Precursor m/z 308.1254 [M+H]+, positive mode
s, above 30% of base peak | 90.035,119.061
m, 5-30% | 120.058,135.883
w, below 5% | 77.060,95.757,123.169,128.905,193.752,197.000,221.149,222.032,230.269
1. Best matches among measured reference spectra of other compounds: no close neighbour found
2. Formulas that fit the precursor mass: C15H13N7O (-0.1 ppm), C7H14F5N7O (+0.4 ppm), C12H19F2N3O2S (+4.9 ppm), C9H15F2N7O3 (-7.6 ppm); 39 CHNOPSFCl formulas within 10 ppm
3. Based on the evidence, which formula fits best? C15H13N7O
4. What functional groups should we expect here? amide; benzene ring; pyrimidine
5. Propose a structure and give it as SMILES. O=C(Nc1cccc(-c2nnn[nH]2)c1)c1ccnc(C2CC2)n1
6. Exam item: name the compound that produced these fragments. 2-cyclopropyl-N-[3-(1H-1,2,3,4-tetrazol-5-yl)phenyl]pyrimidine-4-carboxamide
7. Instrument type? Bruker timsTOF Pro 2
8. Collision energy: 40 eV
9. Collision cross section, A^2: 255.2
